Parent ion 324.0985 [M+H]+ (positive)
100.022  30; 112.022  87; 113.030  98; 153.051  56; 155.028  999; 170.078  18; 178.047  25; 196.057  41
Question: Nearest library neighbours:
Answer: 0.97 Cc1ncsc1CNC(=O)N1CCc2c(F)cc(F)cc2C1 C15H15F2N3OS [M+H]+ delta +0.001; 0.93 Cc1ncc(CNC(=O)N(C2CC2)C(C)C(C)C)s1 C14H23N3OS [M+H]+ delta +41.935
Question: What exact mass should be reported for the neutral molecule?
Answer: 323.0904
Question: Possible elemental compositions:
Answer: C15H15F2N3OS (+2.6 ppm), C14H17ClF3NO2 (+3.8 ppm), C8H20Cl2FN5O3 (-4.6 ppm), C18H14FN3S (+6.1 ppm), C14H17N3O4S (-8.5 ppm); 63 CHNOPSFCl formulas within 10 ppm
Question: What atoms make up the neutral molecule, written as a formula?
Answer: C15H15F2N3OS
Question: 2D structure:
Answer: c1cc(F)c2c(c1F)CCN(C(=O)NCc1cnc(C)s1)C2
Question: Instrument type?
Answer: Bruker timsTOF Pro 2
Question: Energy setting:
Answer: 40 eV
Question: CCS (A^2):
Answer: 178.0
